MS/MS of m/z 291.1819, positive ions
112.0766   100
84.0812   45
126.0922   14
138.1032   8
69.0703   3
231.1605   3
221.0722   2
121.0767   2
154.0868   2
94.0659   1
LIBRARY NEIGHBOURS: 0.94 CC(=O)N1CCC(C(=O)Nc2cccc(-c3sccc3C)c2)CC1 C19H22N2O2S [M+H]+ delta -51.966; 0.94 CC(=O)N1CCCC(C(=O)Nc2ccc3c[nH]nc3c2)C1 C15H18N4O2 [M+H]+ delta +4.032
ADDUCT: [M+H]+
FORMULA: C15H22N4O2
SMILES: N(C(=O)C1CCCN(C(C)=O)C1)c1nccnc1C(C)C
INSTRUMENT: Bruker timsTOF Pro 2
COLLISION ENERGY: 40 eV
CCS: 166.2
